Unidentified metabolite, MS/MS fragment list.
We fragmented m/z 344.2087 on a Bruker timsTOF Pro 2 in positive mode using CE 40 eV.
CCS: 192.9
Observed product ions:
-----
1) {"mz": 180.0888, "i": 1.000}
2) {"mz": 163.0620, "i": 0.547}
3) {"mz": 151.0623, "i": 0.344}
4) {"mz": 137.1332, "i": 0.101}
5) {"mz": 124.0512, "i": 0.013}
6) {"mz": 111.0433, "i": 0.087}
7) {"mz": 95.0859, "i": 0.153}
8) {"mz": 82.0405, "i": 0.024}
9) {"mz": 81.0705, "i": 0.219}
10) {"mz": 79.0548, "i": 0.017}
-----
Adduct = [M+H]+
Precursor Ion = C18H26N5O2+
Formula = C18H25N5O2
Groups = amide
Smiles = c1cn2c(CCNC(=O)C3CCC4CCCCC4C3)nnc2c(=O)[nH]1
